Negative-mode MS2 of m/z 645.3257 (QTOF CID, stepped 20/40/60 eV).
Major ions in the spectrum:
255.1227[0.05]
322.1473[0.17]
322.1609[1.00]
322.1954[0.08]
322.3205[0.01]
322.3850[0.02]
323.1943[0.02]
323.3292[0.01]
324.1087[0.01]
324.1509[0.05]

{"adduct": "[2M-H]-", "formula": "C16H25N3O2S", "precursor_ion": "C32H49N6O4S2-"}
